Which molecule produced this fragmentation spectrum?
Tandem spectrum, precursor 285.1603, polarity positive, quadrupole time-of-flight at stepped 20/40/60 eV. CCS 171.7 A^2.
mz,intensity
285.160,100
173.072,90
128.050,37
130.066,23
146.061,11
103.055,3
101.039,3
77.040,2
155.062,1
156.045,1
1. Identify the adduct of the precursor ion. [M+H]+
2. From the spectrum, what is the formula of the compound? C17H20N2O2
3. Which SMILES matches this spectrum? O=C(NC1(CCO)CCCC1)c1cnc2ccccc2c1
